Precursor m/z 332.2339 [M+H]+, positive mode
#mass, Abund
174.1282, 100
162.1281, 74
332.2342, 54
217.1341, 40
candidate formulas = C19H29N3O2 (+2.0 ppm), C14H29F4N3O (+5.9 ppm), C12H26FN9O (+6.6 ppm); 13 CHNOPSFCl formulas within 10 ppm
formula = C19H29N3O2
fragments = 217.1341 C13H17N2O+, 174.1282 C12H16N+, 162.1281 C11H16N+
rdbe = 7
groups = alcohol; aniline nitrogen; urea; benzene ring; pyrrolidine
name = 1-(4-hydroxycyclohexyl)-3-{[4-methyl-2-(pyrrolidin-1-yl)phenyl]methyl}urea
smiles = Cc1ccc(CNC(=O)NC2CCC(O)CC2)c(N2CCCC2)c1
instrument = Bruker timsTOF Pro 2
collision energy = 20 eV
ccs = 188.9
